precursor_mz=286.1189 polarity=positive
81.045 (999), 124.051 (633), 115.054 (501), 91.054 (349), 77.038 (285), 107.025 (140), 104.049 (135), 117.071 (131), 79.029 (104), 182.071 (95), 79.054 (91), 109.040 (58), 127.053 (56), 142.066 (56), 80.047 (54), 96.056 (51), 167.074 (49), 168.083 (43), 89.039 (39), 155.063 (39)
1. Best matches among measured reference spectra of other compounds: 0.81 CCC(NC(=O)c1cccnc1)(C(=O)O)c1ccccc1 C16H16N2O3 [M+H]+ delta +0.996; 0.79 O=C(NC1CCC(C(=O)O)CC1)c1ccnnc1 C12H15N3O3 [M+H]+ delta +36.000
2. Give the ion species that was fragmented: [M+H]+
3. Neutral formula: C15H15N3O3
4. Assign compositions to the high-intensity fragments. 124.051 C5H6N3O+, 115.054 C9H7+, 91.054 C7H7+, 81.045 C4H5N2+, 77.038 C6H5+
5. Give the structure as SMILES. CCC(NC(=O)c1ccnnc1)(C(=O)O)c1ccccc1
6. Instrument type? Bruker timsTOF Pro 2
7. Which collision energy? 60 eV
8. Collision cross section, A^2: 170.7
